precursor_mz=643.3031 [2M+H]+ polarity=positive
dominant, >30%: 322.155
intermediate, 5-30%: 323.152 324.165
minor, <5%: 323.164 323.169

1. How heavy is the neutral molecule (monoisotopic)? 321.1477
2. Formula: C19H19N3O2
3. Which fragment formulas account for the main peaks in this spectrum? 322.155 C19H20N3O2+
4. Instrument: Bruker timsTOF Pro 2
5. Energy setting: 20 eV
6. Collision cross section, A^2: 255.2
